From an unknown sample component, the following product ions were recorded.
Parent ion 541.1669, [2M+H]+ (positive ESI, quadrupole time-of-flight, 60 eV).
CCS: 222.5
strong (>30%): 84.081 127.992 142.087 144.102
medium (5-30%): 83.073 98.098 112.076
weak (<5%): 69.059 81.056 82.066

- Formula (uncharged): C10H14N4O3S
- Output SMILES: COC(=O)C1(C)CCN(C(=O)Nc2nncs2)C1
- Which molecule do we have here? methyl 3-methyl-1-[(1,3,4-thiadiazol-2-yl)carbamoyl]pyrrolidine-3-carboxylate
